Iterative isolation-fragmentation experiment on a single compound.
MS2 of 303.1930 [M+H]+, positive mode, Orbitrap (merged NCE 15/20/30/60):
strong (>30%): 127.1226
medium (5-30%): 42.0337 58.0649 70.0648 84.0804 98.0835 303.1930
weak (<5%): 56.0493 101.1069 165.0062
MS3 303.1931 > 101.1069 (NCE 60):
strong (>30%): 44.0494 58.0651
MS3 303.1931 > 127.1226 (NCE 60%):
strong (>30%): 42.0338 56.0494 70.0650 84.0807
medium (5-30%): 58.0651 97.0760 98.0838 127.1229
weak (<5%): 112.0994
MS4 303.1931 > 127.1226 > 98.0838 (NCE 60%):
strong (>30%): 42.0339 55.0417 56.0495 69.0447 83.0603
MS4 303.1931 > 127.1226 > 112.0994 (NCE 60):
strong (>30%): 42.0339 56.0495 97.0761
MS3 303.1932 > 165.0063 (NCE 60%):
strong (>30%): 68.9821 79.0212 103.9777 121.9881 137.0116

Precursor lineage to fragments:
C15H23N6O+ -(C10H10N4O)-> C5H13N2+
C15H23N6O+ -(C8H8N4O)-> C7H15N2+ -(C2H5)-> C5H10N2+
C15H23N6O+ -(C8H8N4O)-> C7H15N2+ -(CH3)-> C6H12N2+
formula	C15H22N6O
smiles	C1CN(C)CCN1CCn1cc(-c2cccc(OC)n2)nn1
